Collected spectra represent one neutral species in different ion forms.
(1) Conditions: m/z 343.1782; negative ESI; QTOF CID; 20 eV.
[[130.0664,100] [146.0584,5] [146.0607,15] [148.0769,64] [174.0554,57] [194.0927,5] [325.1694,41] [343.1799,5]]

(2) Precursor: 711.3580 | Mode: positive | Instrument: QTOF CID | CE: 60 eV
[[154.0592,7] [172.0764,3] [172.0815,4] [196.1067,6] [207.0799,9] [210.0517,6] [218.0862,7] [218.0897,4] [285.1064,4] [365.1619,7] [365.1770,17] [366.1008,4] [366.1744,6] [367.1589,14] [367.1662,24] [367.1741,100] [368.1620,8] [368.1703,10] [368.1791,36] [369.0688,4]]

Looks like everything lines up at 344.1855 from 343.1782 as [M-H]-, 344.1844 from 711.3580 as [2M+Na]+ neutral.
FORMULA	C18H24N4O3
FRAGMENTS	from the [2M+Na]+ precursor, 367.1741 C18H24N4NaO3+, 218.0897 C9H13N3NaO2+
SMILES	COCCn1nc(C)c(NC(=O)NC2c3ccccc3CC2O)c1C
